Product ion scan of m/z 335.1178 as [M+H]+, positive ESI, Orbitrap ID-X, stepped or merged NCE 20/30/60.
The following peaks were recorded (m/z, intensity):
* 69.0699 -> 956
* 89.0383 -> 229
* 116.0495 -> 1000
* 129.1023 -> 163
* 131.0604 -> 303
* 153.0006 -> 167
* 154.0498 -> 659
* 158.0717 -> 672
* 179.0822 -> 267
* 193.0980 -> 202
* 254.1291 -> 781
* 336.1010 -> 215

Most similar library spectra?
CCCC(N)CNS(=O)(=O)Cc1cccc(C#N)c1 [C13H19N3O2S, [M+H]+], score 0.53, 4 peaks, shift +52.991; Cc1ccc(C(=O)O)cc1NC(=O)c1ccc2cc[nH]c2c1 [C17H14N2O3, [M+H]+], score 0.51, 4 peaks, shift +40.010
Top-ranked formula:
C15H18N4O3S
For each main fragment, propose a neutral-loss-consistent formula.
254.1291 C15H16N3O+; 158.0717 C9H8N3+; 153.0006 C7H5O2S+; 131.0604 C8H7N2+; 89.0383 C7H5+; 69.0699 C5H9+
Structure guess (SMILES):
C(C)C(C#N)(CC)c1nc(Cc2cccc(S(N)(=O)=O)c2)no1
